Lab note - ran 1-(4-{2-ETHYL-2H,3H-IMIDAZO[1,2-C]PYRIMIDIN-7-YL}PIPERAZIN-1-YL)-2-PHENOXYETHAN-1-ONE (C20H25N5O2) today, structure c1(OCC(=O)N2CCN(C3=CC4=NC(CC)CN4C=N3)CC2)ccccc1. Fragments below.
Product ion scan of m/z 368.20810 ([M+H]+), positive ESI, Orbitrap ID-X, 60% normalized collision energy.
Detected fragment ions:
**> 30 %** 177.11354 / 191.12915 / 232.15591
**5–30 %** 134.05868
**≤ 5 %** 161.08220 / 165.11360 / 175.09804 / 189.11351 / 190.12138 / 234.17148 / 274.16641
